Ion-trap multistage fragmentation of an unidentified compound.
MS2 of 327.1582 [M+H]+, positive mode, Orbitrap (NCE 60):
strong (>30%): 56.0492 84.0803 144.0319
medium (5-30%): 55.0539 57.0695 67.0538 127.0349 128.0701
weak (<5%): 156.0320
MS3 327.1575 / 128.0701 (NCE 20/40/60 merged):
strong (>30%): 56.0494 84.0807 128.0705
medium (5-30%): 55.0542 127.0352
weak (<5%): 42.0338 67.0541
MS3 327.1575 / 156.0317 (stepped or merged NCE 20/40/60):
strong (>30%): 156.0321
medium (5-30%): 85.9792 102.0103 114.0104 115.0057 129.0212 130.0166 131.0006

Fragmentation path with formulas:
C15H24ClN4O2+, minus C9H14ClN3 gives C6H10NO2+
C15H24ClN4O2+, minus C9H17NO2 gives C6H7ClN3+
Question: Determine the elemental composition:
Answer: C15H23ClN4O2
Question: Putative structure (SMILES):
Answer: CN(c1ncc(Cl)cn1)C1CCN(C(=O)OC(C)(C)C)CC1
